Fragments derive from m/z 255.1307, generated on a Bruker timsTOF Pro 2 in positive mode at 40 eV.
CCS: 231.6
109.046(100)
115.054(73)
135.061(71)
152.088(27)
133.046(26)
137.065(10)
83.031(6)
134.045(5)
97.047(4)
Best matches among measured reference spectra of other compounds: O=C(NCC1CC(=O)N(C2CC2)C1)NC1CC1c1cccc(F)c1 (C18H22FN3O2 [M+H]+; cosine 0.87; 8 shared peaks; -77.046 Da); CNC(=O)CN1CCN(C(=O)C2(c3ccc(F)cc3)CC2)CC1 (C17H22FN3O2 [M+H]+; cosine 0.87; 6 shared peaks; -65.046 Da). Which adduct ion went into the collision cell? [M+H]+. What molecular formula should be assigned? C13H16F2N2O. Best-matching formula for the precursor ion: C13H17F2N2O+. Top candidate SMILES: O=C(NCCCF)NC1CC1c1cccc(F)c1.
